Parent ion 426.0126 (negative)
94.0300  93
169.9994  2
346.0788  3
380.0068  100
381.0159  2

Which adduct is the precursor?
[M+HCOO]-
What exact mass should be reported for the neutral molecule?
381.0147
What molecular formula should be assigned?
C15H16BrN3O2S
Structure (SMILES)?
O=C(NCc1cc(Br)cs1)N1CCC(Oc2ccncc2)C1
Name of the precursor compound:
(3R)-N-[(4-bromothiophen-2-yl)methyl]-3-(pyridin-4-yloxy)pyrrolidine-1-carboxamide
Instrument:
Bruker timsTOF Pro 2
Collision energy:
20 eV
CCS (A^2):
193.9
